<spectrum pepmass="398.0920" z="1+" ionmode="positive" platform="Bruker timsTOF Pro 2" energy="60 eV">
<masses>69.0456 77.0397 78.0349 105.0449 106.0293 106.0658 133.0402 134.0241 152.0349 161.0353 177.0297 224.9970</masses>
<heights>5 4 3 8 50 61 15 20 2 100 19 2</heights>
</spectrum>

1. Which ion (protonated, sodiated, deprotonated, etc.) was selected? [M+H]+
2. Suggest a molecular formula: C18H15N5O4S
3. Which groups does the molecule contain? aniline nitrogen, sulfonamide, benzene ring, imidazole, pyrimidine
4. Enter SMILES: O=c1[nH]c(=O)c2cc(S(=O)(=O)Nc3ccc(Cn4ccnc4)cc3)ccc2[nH]1
5. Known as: N-{4-[(1H-imidazol-1-yl)methyl]phenyl}-2,4-dioxo-1,2,3,4-tetrahydroquinazoline-6-sulfonamide
